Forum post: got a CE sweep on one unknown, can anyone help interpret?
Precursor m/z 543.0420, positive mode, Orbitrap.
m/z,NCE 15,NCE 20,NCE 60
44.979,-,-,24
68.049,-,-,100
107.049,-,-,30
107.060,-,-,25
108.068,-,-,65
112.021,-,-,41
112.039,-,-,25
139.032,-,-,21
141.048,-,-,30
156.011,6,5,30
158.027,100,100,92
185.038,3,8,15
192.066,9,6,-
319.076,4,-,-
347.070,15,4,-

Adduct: [M+H]+
Formula: C18H18N6O8S3
Smiles: O=C(O)C1=C(CSc2nnnn2CS(=O)(=O)O)CSC2C(NC(=O)C(O)c3ccccc3)C(=O)N12
Name: Cefonicid
